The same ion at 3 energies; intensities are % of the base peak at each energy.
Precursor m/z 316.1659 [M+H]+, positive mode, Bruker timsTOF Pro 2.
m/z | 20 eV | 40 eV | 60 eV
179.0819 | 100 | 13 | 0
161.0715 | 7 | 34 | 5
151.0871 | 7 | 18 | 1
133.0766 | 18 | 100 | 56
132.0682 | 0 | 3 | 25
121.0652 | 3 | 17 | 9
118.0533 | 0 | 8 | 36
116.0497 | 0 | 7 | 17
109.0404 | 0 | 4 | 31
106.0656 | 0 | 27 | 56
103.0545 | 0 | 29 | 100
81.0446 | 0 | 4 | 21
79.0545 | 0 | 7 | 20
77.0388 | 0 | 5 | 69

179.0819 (C9H11N2O2+) rules the low-energy spectrum, and 103.0545 (C8H7+) rules the high-energy one.
{"fragments": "179.0819 C9H11N2O2+, 161.0715 C9H9N2O+, 151.0871 C8H11N2O+, 133.0766 C8H9N2+, 132.0682 C8H8N2+, 121.0652 C8H9O+, 118.0533 C7H6N2+, 116.0497 C8H6N+", "formula": "C17H21N3O3", "smiles": "O=C(NC(CO)c1ccccc1)c1c[nH]nc1C1CCOCC1"}
